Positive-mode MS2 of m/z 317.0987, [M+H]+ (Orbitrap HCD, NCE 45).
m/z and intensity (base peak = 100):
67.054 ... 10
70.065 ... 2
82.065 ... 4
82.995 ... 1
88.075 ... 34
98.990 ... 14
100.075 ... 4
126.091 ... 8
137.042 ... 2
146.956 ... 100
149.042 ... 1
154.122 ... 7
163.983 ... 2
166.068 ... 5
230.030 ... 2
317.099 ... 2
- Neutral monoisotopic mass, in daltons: 316.0915
- Major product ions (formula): 154.122 C9H16NO+, 146.956 C4H3O2S2+, 126.091 C7H12NO+, 88.075 C4H10NO+, 67.054 C5H7+
- Identify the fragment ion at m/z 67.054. C5H7+
- Characteristic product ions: 100.075 = methylene-morpholinium
- What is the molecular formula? C13H20N2O3S2
- Rings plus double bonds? 5
- Elucidated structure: O=S(=O)(NCC1(N2CCOCC2)CCC1)c1cccs1
